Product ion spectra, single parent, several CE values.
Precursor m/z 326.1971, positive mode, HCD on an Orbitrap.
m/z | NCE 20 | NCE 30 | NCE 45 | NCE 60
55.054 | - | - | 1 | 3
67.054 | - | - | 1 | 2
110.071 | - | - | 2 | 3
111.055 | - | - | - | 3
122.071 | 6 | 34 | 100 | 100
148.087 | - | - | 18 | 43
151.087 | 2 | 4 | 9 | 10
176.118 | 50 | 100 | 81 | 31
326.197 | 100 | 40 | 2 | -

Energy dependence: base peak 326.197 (C18H24N5O+) at low CE -> 122.071 (C6H8N3+) at high CE.
ADDUCT	[M+H]+
FORMULA	C18H23N5O
SMILES	Cc1ccnc(N2CCC(n3nc4c(cc3=O)CCCC4)CC2)n1
